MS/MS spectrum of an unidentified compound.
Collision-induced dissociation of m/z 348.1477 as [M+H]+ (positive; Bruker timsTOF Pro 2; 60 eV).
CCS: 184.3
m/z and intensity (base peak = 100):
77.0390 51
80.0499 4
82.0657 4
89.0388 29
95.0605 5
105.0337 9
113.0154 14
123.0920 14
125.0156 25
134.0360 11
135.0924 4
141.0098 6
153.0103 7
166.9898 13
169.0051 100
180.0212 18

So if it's [M+H]+, the molecule itself is 348.1477 - 1.0073 = 347.1404 Da.
formula_candidates=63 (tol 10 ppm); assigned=C18H22ClN3O2; error=+1.1 ppm; rdbe=9
Breaking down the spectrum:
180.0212 C9H7ClNO+, loss of C9H16N2O
169.0051 C8H6ClO2+, loss of C10H17N3
125.0156 C7H6Cl+, loss of C11H17N3O2; chlorobenzyl
89.0388 C7H5+, loss of C11H18ClN3O2
77.0390 C6H5+, loss of C12H18ClN3O2; phenyl
Bond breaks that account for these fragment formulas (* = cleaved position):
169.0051 *Cc1c(Cl)cccc1C(=O)O
125.0156 *Cc1c(*)cccc1Cl
Note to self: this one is CCn1cc(C2CCN(Cc3c(Cl)cccc3C(=O)O)CC2)cn1, C18H22ClN3O2.
